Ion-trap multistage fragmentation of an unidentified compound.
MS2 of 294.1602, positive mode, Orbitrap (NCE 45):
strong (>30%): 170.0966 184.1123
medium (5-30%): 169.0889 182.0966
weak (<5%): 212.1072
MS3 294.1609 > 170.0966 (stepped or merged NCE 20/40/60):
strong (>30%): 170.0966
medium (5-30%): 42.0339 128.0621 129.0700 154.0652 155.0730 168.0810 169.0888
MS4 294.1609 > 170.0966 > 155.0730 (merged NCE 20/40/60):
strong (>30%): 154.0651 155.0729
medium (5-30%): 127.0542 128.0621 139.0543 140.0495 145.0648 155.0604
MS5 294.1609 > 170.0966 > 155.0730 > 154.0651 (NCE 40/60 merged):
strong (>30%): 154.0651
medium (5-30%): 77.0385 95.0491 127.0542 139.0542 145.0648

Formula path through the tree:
C18H20N3O+ -(C6H8N2O)-> C12H12N+ -(CH3)-> C11H9N+ -(H)-> C11H8N+
- which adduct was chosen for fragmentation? [M+H]+
- From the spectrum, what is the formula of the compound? C18H19N3O
- Likely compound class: Carbazoles
- Compound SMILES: C1(Cn2ccnc2C)CCc2c(c3ccccc3n2C)C1=O
- Assigned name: ondansetron
